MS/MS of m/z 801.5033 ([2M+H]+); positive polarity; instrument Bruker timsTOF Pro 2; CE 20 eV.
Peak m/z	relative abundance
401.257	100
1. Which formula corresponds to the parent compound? C22H32N4O3
